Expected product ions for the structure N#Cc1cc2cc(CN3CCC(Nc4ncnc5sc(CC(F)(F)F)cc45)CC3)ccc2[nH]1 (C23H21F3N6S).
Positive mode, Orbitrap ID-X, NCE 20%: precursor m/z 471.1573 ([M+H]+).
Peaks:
peaks <- data.frame(mz = c(155.060, 238.134, 317.104, 471.157),
  intensity = c(1.00, 0.08, 0.58, 0.24),
  ann = c("C10H7N2+", "C15H16N3+", "C13H16F3N4S+", "C23H22F3N6S+"))
